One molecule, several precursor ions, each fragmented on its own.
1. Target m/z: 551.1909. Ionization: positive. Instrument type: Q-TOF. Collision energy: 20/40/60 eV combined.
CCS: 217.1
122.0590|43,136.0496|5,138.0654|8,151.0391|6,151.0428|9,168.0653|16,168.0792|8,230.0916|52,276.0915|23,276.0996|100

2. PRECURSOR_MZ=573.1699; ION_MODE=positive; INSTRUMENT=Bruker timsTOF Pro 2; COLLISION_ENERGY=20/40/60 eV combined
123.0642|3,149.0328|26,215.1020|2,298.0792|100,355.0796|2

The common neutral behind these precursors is 275.0918 from 551.1909 as [2M+H]+; 275.0903 from 573.1699 as [2M+Na]+.
Q: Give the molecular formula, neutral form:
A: C13H13N3O4
Q: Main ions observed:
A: from the [2M+H]+ precursor, 276.0996 C13H14N3O4+
Q: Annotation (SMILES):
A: C(C(=O)N1CCc2occc2C1C(=O)O)c1ccn[nH]1
